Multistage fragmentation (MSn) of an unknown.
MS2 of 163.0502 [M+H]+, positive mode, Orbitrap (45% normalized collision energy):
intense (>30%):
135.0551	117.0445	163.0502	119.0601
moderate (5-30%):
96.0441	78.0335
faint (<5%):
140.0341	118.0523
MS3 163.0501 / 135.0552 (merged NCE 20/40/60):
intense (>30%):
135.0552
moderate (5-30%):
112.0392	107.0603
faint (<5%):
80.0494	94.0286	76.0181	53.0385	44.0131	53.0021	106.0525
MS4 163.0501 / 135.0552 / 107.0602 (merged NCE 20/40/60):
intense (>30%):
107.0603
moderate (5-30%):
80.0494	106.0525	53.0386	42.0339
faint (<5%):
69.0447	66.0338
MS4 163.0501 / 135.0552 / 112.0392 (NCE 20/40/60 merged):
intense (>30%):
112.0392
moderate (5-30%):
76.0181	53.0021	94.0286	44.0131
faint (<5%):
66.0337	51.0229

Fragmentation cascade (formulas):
C8H7N2O2+, minus CO gives C7H7N2O+, minus CO gives C6H7N2+
{"formula": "C8H6N2O2", "name": "Imidazo[1,2-a]pyridine-6-carboxylic acid", "smiles": "O=C(O)c1ccc2nccn2c1"}
